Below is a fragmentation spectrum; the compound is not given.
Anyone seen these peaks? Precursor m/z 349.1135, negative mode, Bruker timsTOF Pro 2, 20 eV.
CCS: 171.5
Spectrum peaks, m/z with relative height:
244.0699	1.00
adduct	[M+HCOO]-
formula	C12H15F3N4O2
groups	amide, alcohol, piperidine, trifluoromethyl
smiles	NC(=O)CC1(O)CCCN(c2ccc(C(F)(F)F)nn2)C1
